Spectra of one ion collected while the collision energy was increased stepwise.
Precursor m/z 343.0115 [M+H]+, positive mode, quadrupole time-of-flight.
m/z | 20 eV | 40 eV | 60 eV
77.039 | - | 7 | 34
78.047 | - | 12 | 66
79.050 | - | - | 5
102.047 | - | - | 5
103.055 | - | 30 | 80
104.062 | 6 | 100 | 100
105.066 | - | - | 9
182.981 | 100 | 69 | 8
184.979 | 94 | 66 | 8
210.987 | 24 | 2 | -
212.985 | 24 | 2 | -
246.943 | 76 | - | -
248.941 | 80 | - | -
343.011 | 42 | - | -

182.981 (C8H8Br+) dominates at low energy and 104.062 (C8H8+) at high energy.
Fragments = 246.943 C8H8BrO2S+, 182.981 C8H8Br+, 104.062 C8H8+, 103.055 C8H7+, 77.039 C6H5+
Formula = C13H15BrN2O2S
Smiles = Cc1cc(C)n(S(=O)(=O)c2cc(C)c(Br)cc2C)n1
